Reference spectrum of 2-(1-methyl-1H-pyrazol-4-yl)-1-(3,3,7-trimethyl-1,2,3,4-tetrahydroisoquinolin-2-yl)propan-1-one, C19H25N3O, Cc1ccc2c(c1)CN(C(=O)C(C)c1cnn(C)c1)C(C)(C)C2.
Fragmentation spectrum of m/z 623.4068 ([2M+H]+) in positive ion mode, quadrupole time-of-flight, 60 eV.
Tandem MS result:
strong (>30%): 312.206 131.084 137.071
medium (5-30%): 32.036 212.144
